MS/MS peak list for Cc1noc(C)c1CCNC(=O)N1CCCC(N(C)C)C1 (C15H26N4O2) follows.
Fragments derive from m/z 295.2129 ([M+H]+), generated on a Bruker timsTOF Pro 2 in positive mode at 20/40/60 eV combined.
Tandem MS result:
84.0817|43
110.0609|3
127.1235|2
155.1187|7
250.1560|43
295.2135|100
CCS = 159.4
